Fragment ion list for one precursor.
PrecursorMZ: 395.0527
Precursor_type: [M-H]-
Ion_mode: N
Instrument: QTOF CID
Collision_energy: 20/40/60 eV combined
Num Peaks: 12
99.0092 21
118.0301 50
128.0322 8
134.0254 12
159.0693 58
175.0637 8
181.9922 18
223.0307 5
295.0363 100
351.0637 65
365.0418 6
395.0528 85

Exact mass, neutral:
396.0591
Elemental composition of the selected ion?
C17H13F2N2O5S-
Which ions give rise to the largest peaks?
365.0418 C16H11F2N2O4S-; 351.0637 C16H13F2N2O3S-; 181.9922 C7H4NO3S-; 175.0637 C10H9NO2-; 159.0693 C10H9NO-; 128.0322 C6H4F2N-; 118.0301 C7H4NO-; 99.0092 C4H3O3-
The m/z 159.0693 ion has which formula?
C10H9NO-
Which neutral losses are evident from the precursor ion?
CH2O (formaldehyde) to 365.0418, CO2 (carbon dioxide) to 351.0637
Elemental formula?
C17H14F2N2O5S
RDBE:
11
Anyone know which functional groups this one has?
carboxylic acid; lactam; aniline nitrogen; sulfonamide; benzene ring; aryl fluoride
Structure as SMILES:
O=C(O)C1CC(=O)N(c2ccc(S(=O)(=O)Nc3ccc(F)cc3F)cc2)C1
